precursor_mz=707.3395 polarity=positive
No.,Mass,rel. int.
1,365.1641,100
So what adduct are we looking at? [2M+Na]+. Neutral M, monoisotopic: 342.1744. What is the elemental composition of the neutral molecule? C20H23FN2O2. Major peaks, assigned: 365.1641 C20H23FN2NaO2+. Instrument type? Bruker timsTOF Pro 2. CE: 40 eV. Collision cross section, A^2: 273.3.
